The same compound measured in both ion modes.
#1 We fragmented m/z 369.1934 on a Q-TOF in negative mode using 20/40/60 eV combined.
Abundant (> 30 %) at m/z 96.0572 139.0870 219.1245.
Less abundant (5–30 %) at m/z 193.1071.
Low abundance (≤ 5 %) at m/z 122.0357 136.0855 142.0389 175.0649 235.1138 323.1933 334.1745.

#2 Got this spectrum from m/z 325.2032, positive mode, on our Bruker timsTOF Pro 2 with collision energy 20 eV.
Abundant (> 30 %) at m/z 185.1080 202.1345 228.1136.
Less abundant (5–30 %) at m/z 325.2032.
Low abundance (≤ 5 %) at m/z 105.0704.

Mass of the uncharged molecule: 324.1952 from 369.1934 as [M+HCOO]-; 324.1959 from 325.2032 as [M+H]+.
Which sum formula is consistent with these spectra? C19H24N4O. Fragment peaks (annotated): from the [M+H]+ precursor, 228.1136 C13H14N3O+; 202.1345 C12H16N3+; 185.1080 C12H13N2+. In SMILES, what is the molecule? C#CC(NC(=O)NCc1nccn1CCc1ccccc1)C(C)C.
